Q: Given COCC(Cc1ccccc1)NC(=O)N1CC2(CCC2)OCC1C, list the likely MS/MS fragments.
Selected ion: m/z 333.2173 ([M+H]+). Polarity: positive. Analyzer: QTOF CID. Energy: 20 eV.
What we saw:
67.055 | 2
84.045 | 16
85.066 | 24
142.123 | 44
168.102 | 41
301.192 | 34
333.218 | 100
Ion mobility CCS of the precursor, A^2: 177.3
